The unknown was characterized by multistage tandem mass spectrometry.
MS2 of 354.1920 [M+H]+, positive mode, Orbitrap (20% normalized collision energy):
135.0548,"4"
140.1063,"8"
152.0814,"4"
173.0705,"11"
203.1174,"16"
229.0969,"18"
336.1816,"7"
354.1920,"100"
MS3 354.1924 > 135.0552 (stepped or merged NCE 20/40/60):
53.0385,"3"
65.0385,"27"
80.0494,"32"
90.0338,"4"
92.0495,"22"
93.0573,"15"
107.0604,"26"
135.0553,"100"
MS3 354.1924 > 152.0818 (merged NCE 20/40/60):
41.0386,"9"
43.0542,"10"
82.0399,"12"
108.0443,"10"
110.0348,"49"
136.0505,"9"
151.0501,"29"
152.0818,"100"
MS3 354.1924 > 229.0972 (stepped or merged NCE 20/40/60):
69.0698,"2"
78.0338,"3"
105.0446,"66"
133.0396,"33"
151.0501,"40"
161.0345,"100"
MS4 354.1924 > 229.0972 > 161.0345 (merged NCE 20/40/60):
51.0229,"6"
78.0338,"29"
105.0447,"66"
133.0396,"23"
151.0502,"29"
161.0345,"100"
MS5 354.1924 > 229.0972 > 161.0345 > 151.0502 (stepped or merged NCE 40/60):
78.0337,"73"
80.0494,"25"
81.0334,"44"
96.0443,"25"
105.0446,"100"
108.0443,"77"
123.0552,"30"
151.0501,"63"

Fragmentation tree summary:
C19H24N5O2+ -(C12H17N3O)-> C7H7N2O+
C19H24N5O2+ -(C12H14N2O)-> C7H10N3O+
C19H24N5O2+ -(C6H11N3)-> C13H13N2O2+ -(C5H8)-> C8H5N2O2+
1. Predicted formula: C19H23N5O2
2. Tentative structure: c1(NC(=O)c2ccc3c(c2)[nH]c(=O)n3C2CCCC2)cc(C(C)C)[nH]n1
